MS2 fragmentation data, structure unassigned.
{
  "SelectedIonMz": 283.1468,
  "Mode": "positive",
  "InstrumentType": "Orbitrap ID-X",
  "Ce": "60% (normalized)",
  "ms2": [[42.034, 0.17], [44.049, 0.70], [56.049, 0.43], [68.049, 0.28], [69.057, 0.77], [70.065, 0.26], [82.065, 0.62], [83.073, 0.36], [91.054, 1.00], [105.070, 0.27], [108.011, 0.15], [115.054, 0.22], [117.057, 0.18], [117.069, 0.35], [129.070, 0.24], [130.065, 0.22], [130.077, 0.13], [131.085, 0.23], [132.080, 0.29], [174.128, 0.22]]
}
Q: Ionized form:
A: [M+H]+
Q: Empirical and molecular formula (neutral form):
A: C14H22N2O2S
Q: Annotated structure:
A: CN(C)S(=O)(=O)N1CCC(Cc2ccccc2)CC1
